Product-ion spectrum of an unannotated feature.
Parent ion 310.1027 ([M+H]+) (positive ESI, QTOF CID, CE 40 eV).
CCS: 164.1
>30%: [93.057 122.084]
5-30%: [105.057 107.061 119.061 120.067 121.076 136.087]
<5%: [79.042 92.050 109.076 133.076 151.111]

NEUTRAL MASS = 309.0947
PRECURSOR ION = C14H17FN3O2S+
FRAGMENTS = 136.087 C7H10N3+; 122.084 C7H10N2+; 107.061 C6H7N2+
FORMULA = C14H16FN3O2S
RDBE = 8
GROUPS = sulfonamide, benzene ring, pyridine, aryl fluoride
SMILES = CN(C)c1ncccc1N(C)S(=O)(=O)c1ccc(F)cc1
